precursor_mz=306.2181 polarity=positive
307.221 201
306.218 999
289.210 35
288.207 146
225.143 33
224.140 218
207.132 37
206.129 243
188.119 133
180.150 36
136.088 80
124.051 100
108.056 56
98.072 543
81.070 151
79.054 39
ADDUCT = [M+H]+
CANDIDATE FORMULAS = C10H27N9S (-0.6 ppm), C17H27N3O2 (+1.6 ppm), C15H32NO3P (-3.8 ppm); 9 CHNOPSFCl formulas within 10 ppm
FORMULA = C17H27N3O2
FRAGMENTS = 288.207 C17H26N3O+; 224.140 C11H18N3O2+; 206.129 C11H16N3O+; 98.072 C4H8N3+; 81.070 C6H9+
SMILES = Cc1cc(NC(=O)C2CCC(O)CC2)nn1C1CCCCC1
INSTRUMENT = Bruker timsTOF Pro 2
COLLISION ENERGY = stepped 20/40/60 eV
CCS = 183.0
